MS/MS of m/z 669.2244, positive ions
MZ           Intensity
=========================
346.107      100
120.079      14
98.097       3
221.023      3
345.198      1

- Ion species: [2M+Na]+
- Determine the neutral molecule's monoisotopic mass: 323.1169
- Elemental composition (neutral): C16H18FNO5
- Which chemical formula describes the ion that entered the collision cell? C32H36F2N2NaO10+
- Peak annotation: 120.079 C6H11NNa+, 98.097 C6H12N+
- Write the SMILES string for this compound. C1CCN(C(=O)c2cc(F)cc(C(=O)OC)c2)C(C(=O)O)C1C
- Instrument: Bruker timsTOF Pro 2
- Energy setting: 40 eV
- Collision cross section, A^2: 253.5
